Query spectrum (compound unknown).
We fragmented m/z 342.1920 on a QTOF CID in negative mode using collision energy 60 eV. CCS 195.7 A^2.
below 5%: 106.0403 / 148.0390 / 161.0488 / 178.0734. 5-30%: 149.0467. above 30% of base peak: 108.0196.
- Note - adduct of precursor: [M-H]-
- Molecule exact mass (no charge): 343.2008
- Product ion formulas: 149.0467 C6H5N4O-
- Anyone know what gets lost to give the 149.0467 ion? C12H19NO
- Deduce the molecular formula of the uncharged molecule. C18H25N5O2
- Proposed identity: N-(2-{8-oxo-7H,8H-[1,2,4]triazolo[4,3-a]pyrazin-3-yl}ethyl)-decahydronaphthalene-2-carboxamide
- 2D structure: O=C(NCCc1nnc2c(=O)[nH]ccn12)C1CCC2CCCCC2C1
